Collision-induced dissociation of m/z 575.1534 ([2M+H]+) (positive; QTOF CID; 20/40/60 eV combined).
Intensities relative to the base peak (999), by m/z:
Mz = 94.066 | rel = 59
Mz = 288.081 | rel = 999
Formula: C14H13N3O2S
Smiles: Cc1csc2c(=O)n(Cc3ccn(C)c(=O)c3)cnc12
